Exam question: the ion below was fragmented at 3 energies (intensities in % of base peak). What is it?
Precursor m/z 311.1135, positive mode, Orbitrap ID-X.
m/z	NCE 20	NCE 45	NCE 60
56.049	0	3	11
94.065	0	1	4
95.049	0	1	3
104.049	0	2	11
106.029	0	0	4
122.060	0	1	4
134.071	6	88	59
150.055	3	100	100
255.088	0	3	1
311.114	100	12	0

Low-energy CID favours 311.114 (C16H15N4O3+), whereas high-energy CID favours 150.055 (C8H8NO2+).
Which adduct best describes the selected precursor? [M+H]+. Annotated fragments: 150.055 C8H8NO2+, 134.071 C7H8N3+, 104.049 C7H6N+. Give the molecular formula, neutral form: C16H14N4O3. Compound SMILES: c1(C(=O)Nc2ccc3c(c2)OCCO3)ccc2nc(C)cn2n1.
